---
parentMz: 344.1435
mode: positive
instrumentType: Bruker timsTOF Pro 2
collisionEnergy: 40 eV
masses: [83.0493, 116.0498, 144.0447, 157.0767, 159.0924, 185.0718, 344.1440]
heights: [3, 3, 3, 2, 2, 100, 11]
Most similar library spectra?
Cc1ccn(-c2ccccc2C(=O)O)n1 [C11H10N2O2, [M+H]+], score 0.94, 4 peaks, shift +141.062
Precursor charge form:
[M+H]+
neutral_monoisotopic_mass:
343.1354
Candidate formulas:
C18H21N3O2S (+2.3 ppm), C19H22NO3P (+7.3 ppm), C23H21NS (-9.5 ppm); 60 CHNOPSFCl formulas within 10 ppm
Top-ranked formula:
C18H21N3O2S
Connectivity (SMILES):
Cc1cc(C(=O)N2CCSC3COCCC32)nn1-c1ccccc1
